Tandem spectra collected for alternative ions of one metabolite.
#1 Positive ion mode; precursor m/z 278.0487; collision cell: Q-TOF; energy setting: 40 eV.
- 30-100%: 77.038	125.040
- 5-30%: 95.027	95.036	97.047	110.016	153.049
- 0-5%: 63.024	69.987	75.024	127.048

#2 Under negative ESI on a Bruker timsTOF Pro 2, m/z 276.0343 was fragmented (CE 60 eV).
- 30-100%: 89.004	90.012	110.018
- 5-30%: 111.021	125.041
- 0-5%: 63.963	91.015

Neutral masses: 277.0414 from 278.0487 as [M+H]+; 277.0416 from 276.0343 as [M-H]-.
Q: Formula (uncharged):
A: C10H12FNO5S
Q: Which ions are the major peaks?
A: from the [M+H]+ precursor, 125.040 C7H6FO+; 110.016 C6H3FO+; 95.027 C6H4F+; 77.038 C6H5+
Q: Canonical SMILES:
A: COc1cc(S(=O)(=O)N(C)CC(=O)O)ccc1F
